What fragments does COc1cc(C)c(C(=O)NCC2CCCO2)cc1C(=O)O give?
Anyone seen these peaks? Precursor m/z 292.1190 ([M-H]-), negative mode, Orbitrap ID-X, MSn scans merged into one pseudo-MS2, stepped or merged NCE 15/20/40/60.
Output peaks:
- TALL: 134.0612 [C8H8NO-], 218.1183 [C13H16NO2-], 248.1288 [C14H18NO3-]
- MEDIUM: 41.9984 [CNO-], 91.0553 [C7H7-], 106.0424 [C7H6O-], 120.0456, 121.0657 [C8H9O-], 164.0716 [C9H10NO2-], 204.1028 [C12H14NO2-], 292.1184 [C15H18NO5-]
- SHORT: 119.0500 [C8H7O-]
